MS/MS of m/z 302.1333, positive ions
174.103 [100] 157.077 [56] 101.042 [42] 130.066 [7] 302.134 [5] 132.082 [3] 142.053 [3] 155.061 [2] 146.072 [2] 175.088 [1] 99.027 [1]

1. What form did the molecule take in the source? [M+H]+
2. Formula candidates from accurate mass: C11H14F3N7 (-0.8 ppm), C21H16FN (-2.2 ppm), C16H19N3OS (+3.8 ppm), C15H21ClFNO2 (+5.1 ppm), C13H15N7O2 (-9.0 ppm); 31 CHNOPSFCl formulas within 10 ppm
3. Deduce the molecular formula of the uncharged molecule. C16H19N3OS
4. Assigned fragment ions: 174.103 C10H12N3+; 130.066 C9H8N+; 101.042 C5H9S+
5. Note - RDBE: 9
6. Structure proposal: c1cc2c(c(-c3noc(C4CCCSC4)n3)n1)CCCC2
7. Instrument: Bruker timsTOF Pro 2
8. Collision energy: 40 eV
9. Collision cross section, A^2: 174.6
